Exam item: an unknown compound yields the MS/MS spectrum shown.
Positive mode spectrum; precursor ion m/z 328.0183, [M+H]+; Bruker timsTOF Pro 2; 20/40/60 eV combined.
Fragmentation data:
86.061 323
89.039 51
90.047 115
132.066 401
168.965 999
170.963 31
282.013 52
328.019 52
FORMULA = C13H14BrNO4
GROUPS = carboxylic acid, amide, benzene ring, morpholine, aryl bromide
SMILES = O=C(O)C1COCCN1C(=O)Cc1ccccc1Br
